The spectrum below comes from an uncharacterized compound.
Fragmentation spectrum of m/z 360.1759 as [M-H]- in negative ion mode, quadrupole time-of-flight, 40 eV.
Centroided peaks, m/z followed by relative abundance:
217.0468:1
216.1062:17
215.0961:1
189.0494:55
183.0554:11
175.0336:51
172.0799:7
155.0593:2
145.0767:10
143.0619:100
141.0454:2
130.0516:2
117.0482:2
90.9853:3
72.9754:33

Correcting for [M-H]-, the parent compound comes out at 360.1759 + 1.0073 = 361.1832 Da.
Entry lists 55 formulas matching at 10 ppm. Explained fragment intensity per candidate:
C16H28FN3O3S -1.0 ppm, 95%
C10H29FN7O2PS +1.8 ppm, 95%
C19H27N3O2S +2.2 ppm, 98%
C12H24FN9OS +6.4 ppm, 95%
Fragment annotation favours C19H27N3O2S, with a +2.2 ppm error and RDBE of 8.
Formulas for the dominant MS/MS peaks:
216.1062 C10H18NO2S-, loss of C9H8N2
189.0494 C10H9N2S-, loss of C9H17NO2
175.0336 C9H7N2S-, loss of C10H19NO2
143.0619 C9H7N2-, loss of C10H19NO2S
72.9754 C2HOS-, loss of C17H25N3O
Interpreted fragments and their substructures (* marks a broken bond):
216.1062 *SCC(=O)N(CCO)C1CCCCC1
189.0494 *CSC(C)c1nc2ccccc2[nH]1
175.0336 *SC(C)c1nc2ccccc2[nH]1
143.0619 *C(C)c1nc2ccccc2[nH]1
The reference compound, CC(SCC(=O)N(CCO)C1CCCCC1)c1nc2ccccc2[nH]1, has the formula C19H27N3O2S.
